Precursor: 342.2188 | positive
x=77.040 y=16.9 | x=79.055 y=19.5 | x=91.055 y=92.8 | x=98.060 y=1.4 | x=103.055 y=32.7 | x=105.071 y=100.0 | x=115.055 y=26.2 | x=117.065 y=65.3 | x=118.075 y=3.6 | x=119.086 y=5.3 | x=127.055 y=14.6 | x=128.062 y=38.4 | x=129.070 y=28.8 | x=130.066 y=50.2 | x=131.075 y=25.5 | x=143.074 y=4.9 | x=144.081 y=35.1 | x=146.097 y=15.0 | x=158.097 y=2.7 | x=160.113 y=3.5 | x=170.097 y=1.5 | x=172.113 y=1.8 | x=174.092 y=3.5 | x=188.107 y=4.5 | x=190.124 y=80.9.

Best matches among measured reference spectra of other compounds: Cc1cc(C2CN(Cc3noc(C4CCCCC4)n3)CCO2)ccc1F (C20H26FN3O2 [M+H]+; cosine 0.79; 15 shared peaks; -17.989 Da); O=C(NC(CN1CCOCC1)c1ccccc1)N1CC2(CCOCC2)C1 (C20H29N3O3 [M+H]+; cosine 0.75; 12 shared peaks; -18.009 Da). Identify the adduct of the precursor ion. [M+H]+. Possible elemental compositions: C15H30F3N3S (+0.8 ppm), C19H32ClNO2 (-1.9 ppm), C20H27N3O2 (+3.5 ppm); 28 CHNOPSFCl formulas within 10 ppm. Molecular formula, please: C20H27N3O2. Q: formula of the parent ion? C20H28N3O2+. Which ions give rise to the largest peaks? 190.124 C12H16NO+, 105.071 C8H9+, 91.055 C7H7+. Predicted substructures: secondary amine, tertiary amine, benzene ring, morpholine. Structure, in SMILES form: C1CCc2onc(CNC(CN3CCOCC3)c3ccccc3)c2C1. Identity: [2-(morpholin-4-yl)-1-phenylethyl][(4,5,6,7-tetrahydro-1,2-benzoxazol-3-yl)methyl]amine. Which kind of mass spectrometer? Bruker timsTOF Pro 2. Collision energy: 60 eV.
